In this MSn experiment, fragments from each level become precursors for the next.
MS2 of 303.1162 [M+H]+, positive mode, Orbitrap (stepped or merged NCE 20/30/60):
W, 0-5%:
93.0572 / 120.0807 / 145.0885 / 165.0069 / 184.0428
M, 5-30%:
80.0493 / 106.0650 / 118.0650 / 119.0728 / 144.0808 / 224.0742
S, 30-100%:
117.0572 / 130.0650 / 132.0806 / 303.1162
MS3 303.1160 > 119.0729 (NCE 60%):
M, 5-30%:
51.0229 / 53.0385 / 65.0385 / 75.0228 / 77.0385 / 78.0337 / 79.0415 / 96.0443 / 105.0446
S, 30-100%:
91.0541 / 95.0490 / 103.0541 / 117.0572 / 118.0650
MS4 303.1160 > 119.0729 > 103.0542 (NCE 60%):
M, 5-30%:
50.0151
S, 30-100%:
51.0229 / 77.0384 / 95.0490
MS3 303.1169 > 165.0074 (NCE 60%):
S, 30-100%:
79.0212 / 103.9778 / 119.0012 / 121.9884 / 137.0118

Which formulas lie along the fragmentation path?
C16H19N2O2S+ -(C8H10NO2S)-> C8H9N+ -(H2N)-> C8H7+
1. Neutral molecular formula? C16H18N2O2S
2. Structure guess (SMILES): CS(=O)(=O)c1ccccc1N1CCCC1c1cccnc1
